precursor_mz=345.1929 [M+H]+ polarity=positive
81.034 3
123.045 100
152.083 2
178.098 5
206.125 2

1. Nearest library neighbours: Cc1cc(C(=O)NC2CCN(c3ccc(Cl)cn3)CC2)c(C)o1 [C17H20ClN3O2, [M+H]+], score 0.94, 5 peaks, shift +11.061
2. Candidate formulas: C11H30ClN6O2P (0.0 ppm), C10H26ClFN8O2 (+1.4 ppm), C18H24N4O3 (+2.3 ppm), C10H29ClN8OS (-5.0 ppm), C12H25N8O2P (+5.3 ppm); 41 CHNOPSFCl formulas within 10 ppm
3. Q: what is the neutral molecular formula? C18H24N4O3
4. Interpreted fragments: 178.098 C9H12N3O+; 123.045 C7H7O2+
5. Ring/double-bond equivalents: 9
6. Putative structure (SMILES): CCOc1cc(N2CCC(NC(=O)c3cc(C)oc3C)CC2)ncn1
7. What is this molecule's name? N-[1-(6-ethoxypyrimidin-4-yl)piperidin-4-yl]-2,5-dimethylfuran-3-carboxamide
8. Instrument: Bruker timsTOF Pro 2
9. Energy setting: 40 eV
10. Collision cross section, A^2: 192.9
